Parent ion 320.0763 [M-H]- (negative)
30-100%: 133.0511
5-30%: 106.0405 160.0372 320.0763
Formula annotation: C14H10F3N5O. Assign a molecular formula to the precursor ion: C14H9F3N5O-. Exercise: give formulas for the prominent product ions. 160.0372 C7H5F3N-, 133.0511 C6H5N4-. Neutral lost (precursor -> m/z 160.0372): C7H4N4O. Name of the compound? 3-{[1,2,4]TRIAZOLO[1,5-A]PYRIDIN-8-YL}-1-[3-(TRIFLUOROMETHYL)PHENYL]UREA. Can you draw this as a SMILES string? O=C(Nc1cccc(C(F)(F)F)c1)Nc1cccn2ncnc12. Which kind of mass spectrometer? Orbitrap ID-X. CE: merged NCE 15/20/60.
